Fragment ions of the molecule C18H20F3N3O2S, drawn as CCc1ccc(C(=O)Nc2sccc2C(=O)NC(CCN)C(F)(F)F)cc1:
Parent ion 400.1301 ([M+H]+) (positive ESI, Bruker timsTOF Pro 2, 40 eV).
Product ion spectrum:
79.055: 2
103.055: 2
105.071: 8
126.001: 26
126.053: 5
133.065: 100
258.059: 8
